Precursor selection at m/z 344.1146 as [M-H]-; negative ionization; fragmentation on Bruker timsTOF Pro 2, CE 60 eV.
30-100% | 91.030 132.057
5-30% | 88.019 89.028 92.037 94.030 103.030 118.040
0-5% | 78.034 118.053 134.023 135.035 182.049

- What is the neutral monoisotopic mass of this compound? 345.1226
- Identify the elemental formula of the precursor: C19H14N5O2-
- Peak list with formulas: 132.057 C7H6N3-; 118.040 C6H4N3-; 103.030 C6H3N2-; 94.030 C5H4NO-; 89.028 C6H3N-; 88.019 C6H2N-; 78.034 C5H4N-
- Can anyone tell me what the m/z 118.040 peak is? C6H4N3-
- Product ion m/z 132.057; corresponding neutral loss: C12H8N2O2
- Which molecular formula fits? C19H15N5O2
- Calc. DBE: 15
- Key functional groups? amide; benzene ring; pyridine
- Molecular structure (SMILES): Cc1nnc2ccc(C(=O)Nc3cccc(Oc4ccncc4)c3)cn12
